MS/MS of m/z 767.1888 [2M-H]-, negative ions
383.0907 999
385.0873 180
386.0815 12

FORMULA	C19H17ClN4O3
INSTRUMENT	Bruker timsTOF Pro 2
COLLISION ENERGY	40 eV
CCS	256.9
